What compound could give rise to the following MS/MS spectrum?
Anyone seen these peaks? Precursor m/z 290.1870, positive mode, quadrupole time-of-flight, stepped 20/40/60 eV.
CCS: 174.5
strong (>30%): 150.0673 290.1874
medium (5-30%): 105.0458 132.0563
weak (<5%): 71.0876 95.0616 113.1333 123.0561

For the [M+H]+ case the neutral comes to 290.1870 - 1.0073 = 289.1797 Da.
At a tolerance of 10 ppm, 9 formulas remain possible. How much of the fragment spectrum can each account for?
C16H23N3O2 +2.4 ppm, 100%
C14H28NO3P -3.3 ppm, 100%
C15H28ClNO2 -3.9 ppm, 94%
Result: C16H23N3O2 (+2.4 ppm, RDBE 7). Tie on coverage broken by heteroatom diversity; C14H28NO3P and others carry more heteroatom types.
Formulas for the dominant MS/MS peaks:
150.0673 C7H8N3O+, loss of C9H16O
132.0563 C7H6N3+, loss of C9H18O2
105.0458 C6H5N2+, loss of C10H19NO2
71.0876 C5H11+, loss of C11H13N3O2
The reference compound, CCCC(CC(C)C)c1nc(-c2ccc(C)[nH]c2=O)no1, has the formula C16H23N3O2.
